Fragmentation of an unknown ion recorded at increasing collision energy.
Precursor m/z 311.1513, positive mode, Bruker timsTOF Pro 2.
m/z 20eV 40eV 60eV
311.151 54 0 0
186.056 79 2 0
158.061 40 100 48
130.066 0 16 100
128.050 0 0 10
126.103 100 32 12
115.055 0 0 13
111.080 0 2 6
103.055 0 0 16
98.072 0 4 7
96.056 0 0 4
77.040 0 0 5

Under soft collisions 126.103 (C6H12N3+) leads; under hard collisions 130.066 (C9H8N+) leads.
Q: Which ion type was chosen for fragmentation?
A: [M+H]+
Q: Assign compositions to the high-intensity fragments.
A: 186.056 C11H8NO2+, 158.061 C10H8NO+, 130.066 C9H8N+, 126.103 C6H12N3+
Q: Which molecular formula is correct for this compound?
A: C17H18N4O2
Q: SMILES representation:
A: CCc1cc(NC(=O)Cc2cc3ccccc3[nH]c2=O)n(C)n1
